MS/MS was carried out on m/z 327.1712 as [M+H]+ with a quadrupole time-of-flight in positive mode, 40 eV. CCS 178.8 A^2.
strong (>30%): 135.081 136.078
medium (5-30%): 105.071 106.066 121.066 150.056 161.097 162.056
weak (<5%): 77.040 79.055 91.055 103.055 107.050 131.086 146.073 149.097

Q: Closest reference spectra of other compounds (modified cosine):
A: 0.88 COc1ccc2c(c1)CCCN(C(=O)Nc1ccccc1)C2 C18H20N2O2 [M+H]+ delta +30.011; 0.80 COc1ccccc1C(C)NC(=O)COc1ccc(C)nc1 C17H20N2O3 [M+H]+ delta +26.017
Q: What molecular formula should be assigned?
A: C19H22N2O3
Q: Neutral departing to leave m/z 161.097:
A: C8H10N2O2
Q: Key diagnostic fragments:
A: 121.066 = methoxybenzyl; 91.055 = benzyl/tropylium; 77.040 = phenyl
Q: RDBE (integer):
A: 10
Q: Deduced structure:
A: COc1cccc(NC(=O)N2CCCc3cc(OC)ccc3C2)c1
